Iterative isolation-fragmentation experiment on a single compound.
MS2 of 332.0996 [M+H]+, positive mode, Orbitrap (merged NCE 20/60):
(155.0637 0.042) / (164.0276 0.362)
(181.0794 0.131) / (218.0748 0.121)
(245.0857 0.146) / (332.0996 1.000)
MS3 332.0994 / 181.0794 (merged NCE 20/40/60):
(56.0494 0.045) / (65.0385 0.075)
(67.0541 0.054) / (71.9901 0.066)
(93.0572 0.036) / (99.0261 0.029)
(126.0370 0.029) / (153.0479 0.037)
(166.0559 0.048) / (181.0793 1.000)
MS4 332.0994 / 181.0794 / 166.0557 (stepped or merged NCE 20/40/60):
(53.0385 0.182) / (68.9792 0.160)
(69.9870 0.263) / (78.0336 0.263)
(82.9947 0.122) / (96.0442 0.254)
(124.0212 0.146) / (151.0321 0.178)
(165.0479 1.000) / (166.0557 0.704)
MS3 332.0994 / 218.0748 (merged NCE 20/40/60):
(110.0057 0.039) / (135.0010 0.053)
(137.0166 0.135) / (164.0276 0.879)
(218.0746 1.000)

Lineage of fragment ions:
C15H18N5S2+, minus C6H5N3S gives C9H13N2S+, minus CH3 gives C8H10N2S+
C15H18N5S2+, minus C4H6N2S gives C11H12N3S+
Question: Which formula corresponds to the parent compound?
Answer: C15H17N5S2
Question: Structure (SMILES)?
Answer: CCc1nnc(C2CCN(c3ncnc4ccsc34)CC2)s1
Question: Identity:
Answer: 4-(5-ethyl-1,3,4-thiadiazol-2-yl)-1-{thieno[3,2-d]pyrimidin-4-yl}piperidine
